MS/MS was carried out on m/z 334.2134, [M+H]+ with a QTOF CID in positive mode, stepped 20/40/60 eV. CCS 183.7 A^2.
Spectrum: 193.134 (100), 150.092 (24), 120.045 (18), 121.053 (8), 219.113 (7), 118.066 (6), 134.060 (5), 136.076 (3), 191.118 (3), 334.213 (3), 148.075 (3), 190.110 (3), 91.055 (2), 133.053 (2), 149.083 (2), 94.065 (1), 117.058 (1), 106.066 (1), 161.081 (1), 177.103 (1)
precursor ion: C18H28N3O3+
formula: C18H27N3O3
rdbe: 7
smiles: COc1ccccc1N1CCN(C(=O)NC(C)C2CCCO2)CC1
